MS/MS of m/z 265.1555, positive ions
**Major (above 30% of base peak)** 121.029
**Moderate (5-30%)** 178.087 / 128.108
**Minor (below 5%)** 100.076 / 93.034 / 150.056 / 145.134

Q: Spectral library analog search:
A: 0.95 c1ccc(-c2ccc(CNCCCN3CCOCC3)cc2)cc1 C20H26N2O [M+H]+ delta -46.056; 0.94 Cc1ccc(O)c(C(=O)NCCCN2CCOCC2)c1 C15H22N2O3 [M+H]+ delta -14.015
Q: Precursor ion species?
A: [M+H]+
Q: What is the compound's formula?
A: C14H20N2O3
Q: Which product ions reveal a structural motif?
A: 100.076 = methylene-morpholinium
Q: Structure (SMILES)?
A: O=C(NCCCN1CCOCC1)c1ccccc1O
Q: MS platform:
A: Bruker timsTOF Pro 2
Q: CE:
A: 40 eV
Q: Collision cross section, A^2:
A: 159.2
